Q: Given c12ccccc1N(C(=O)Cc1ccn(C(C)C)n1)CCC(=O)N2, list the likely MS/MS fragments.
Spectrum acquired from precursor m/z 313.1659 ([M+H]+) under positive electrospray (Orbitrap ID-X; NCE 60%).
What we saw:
INTENSE (over 30%): m/z 81.0449 [C4H5N2+] 109.0400 [C5H5N2O+]
MODERATE (5 to 30%): m/z 121.0764 [C7H9N2+] 123.0921 [C7H11N2+] 145.0766 [C9H9N2+] 99.0555 [C4H7N2O+]
FAINT (up to 5%): m/z 151.0872 [C8H11N2O+] 94.0654 [C6H8N+]
